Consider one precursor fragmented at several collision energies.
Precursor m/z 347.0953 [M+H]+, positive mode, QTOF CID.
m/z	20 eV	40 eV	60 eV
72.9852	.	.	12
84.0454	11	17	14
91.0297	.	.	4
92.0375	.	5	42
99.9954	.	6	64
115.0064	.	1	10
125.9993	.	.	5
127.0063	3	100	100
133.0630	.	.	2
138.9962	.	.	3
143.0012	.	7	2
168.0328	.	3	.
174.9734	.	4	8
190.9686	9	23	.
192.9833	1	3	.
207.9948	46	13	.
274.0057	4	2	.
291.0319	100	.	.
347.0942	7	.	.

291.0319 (C9H12ClN4O3S+) dominates at low energy and 127.0063 (C5H4ClN2+) at high energy.
FRAGMENTS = 291.0319 C9H12ClN4O3S+, 190.9686 C5H4ClN2O2S+, 127.0063 C5H4ClN2+, 92.0375 C5H4N2+, 84.0454 C4H6NO+
FORMULA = C13H19ClN4O3S
SMILES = CC(C)(C)N1CC(NS(=O)(=O)c2cc(Cl)cnc2N)CC1=O
